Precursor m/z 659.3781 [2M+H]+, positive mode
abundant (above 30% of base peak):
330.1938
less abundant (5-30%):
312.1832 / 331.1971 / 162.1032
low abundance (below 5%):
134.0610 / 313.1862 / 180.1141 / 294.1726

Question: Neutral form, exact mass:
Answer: 329.1852
Question: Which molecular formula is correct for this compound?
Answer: C17H23N5O2
Question: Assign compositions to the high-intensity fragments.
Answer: 330.1938 C17H24N5O2+, 312.1832 C17H22N5O+, 162.1032 C9H12N3+, 134.0610 C8H8NO+
Question: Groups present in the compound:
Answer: amide, alcohol, pyridine
Question: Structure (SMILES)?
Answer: c1ncc(C(=O)NCC2CC(c3nncn3C)CC2O)cc1CC
Question: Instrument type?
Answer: Bruker timsTOF Pro 2
Question: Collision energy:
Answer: 20/40/60 eV combined
Question: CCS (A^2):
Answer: 246.9
